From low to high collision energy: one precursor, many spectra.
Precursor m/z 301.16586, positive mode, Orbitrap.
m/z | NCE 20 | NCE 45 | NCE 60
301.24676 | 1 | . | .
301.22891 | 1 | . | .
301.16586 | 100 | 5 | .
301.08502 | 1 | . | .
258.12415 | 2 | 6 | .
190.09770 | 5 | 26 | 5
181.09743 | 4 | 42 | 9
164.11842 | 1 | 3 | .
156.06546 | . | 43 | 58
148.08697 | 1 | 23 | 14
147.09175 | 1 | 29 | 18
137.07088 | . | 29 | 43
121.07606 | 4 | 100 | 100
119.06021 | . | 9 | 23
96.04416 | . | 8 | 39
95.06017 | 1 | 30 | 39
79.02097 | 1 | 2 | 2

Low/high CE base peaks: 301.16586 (C16H21N4O2+) / 121.07606 (C7H9N2+).
Selected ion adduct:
[M+H]+
Annotated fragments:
190.09770 C10H12N3O+, 181.09743 C9H13N2O2+, 148.08697 C8H10N3+, 147.09175 C9H11N2+, 137.07088 C7H9N2O+, 121.07606 C7H9N2+, 119.06021 C7H7N2+, 96.04416 C5H6NO+
What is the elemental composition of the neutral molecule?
C16H20N4O2
What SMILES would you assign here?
c1ccc(N2CCN(C(=O)c3cc(C(C)C)on3)CC2)nc1
